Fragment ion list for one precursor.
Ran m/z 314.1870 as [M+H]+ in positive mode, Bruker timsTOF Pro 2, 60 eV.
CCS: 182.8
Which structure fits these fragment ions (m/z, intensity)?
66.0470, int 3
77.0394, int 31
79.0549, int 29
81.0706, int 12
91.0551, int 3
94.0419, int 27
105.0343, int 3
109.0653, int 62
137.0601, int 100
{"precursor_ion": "C18H24N3O2+", "diagnostic_ions": "91.0551 = benzyl/tropylium, 77.0394 = phenyl", "formula": "C18H23N3O2", "rdbe": "9", "smiles": "COc1ccc(CNc2ccnc(C)n2)c(OC2CCCC2)c1"}
